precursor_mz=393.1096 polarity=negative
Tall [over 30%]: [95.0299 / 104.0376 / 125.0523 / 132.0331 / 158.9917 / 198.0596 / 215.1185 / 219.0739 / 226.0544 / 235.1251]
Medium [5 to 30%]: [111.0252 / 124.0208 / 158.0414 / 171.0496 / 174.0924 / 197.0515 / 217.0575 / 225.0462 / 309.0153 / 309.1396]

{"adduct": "[M-H]-", "formula": "C19H20F2N2O3S", "precursor_ion": "C19H19F2N2O3S-", "fragments": "235.1251 C13H16FN2O-; 215.1185 C13H15N2O-; 125.0523 C6H6FN2-", "groups": "amide, aniline nitrogen, sulfonamide, benzene ring, aryl fluoride", "smiles": "C(=O)(Nc1cc(NS(=O)(=O)c2cccc(F)c2)ccc1F)C1CCCCC1", "instrument": "Bruker timsTOF Pro 2", "collision_energy": "60 eV", "ccs": "186.2"}
